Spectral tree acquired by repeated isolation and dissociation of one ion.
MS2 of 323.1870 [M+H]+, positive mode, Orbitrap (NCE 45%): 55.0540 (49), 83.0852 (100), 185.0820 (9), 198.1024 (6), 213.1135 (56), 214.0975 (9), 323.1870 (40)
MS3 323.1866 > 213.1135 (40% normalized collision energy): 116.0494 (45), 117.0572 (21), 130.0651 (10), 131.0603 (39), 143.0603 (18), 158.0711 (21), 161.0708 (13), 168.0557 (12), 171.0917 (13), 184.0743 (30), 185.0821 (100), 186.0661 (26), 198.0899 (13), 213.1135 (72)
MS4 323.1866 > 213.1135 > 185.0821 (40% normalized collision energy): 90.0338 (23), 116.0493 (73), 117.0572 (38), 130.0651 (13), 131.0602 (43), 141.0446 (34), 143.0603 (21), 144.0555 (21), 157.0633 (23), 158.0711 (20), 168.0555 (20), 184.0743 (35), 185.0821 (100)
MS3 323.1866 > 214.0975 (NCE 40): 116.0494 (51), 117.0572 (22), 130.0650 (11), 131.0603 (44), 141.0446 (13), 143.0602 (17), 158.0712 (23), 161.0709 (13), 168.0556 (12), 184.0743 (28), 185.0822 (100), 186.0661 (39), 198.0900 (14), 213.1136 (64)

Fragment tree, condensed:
C19H23N4O+ -(C7H10O)-> C12H13N4+ -(C2H4)-> C10H9N4+
FORMULA: C19H22N4O
SMILES: CCn1nccc1-c1cccc(-c2noc(C3CCCCC3)n2)c1
